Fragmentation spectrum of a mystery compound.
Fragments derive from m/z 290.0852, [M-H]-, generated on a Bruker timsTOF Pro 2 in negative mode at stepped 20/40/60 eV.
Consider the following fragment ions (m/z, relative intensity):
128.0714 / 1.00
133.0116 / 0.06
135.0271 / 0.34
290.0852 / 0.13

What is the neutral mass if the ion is [M-H]-? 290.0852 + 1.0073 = 291.0925 Da.
Against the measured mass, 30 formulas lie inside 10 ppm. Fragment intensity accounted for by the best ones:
C15H17NO3S -1.5 ppm, 100%
C9H18N5O2PS +2.0 ppm, 100%
C8H14FN7O2S +3.8 ppm, 100%
C12H18FNO4S -5.4 ppm, 100%
Parsimony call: C15H17NO3S (-1.5 ppm, RDBE 8) beats C9H18N5O2PS, which covers the fragments equally but needs more heteroatom kinds.
Main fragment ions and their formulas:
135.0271 C8H7S-, loss of C7H9NO3
133.0116 C8H5S-, loss of C7H11NO3
128.0714 C6H10NO2-, loss of C9H6OS
Parts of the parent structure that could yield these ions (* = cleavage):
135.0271 *C1CSc2ccccc21
133.0116 *C1CSc2ccccc21
128.0714 *N1CCC(C(=O)O)CC1
With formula C15H17NO3S, the structure that explains the spectrum is O=C(O)C1CCN(C(=O)C2CSc3ccccc32)CC1.
